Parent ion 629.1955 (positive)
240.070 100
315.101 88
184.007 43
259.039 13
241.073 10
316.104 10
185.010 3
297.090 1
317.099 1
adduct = [2M+H]+
neutral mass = 314.0936
formula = C13H18N2O5S
fragments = 240.070 C11H14NO3S+; 184.007 C7H6NO3S+
groups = carboxylic acid; amide; sulfonamide; benzene ring
smiles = O=S(=O)(NC(C)(C)C)c1ccc(C(=O)NCC(=O)O)cc1
name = 2-{[4-(tert-butylsulfamoyl)phenyl]formamido}acetic acid
instrument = Bruker timsTOF Pro 2
collision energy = stepped 20/40/60 eV
ccs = 242.9
